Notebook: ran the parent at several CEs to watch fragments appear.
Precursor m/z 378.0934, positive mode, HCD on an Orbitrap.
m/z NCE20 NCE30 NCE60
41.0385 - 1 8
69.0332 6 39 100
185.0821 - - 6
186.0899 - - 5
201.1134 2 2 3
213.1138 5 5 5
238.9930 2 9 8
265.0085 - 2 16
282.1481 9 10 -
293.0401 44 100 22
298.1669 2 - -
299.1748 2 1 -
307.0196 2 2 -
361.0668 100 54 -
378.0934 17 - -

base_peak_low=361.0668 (C16H18BrN4O+); base_peak_high=69.0332 (C4H5O+)
1. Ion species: [M+H]+
2. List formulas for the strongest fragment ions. 361.0668 C16H18BrN4O+, 293.0401 C12H14BrN4+, 265.0085 C10H10BrN4+, 69.0332 C4H5O+
3. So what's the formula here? C16H20BrN5O
4. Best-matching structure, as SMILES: NC1CCCN(c2c(Br)cnc3[nH]cc(NC(=O)C4CC4)c23)C1
